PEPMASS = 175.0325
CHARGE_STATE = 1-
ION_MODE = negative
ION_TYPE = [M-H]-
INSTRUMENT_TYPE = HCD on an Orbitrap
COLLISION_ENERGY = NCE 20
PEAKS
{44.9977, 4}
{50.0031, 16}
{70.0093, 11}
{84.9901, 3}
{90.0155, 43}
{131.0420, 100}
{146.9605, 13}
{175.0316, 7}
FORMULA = C6H6F2N2O2
SMILES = Cc1cc(C(=O)O)n(C(F)F)n1
